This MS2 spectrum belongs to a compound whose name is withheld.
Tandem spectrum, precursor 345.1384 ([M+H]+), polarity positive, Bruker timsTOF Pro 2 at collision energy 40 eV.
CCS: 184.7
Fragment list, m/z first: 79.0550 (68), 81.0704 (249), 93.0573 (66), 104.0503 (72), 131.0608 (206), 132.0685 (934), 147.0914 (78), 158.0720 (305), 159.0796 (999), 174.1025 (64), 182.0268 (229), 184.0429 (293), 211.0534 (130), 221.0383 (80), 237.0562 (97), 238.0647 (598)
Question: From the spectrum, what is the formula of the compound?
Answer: C17H20N4O2S
Question: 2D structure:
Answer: CS(=O)(=O)c1ccccc1-n1cc(NC2CCC(C#N)CC2)cn1
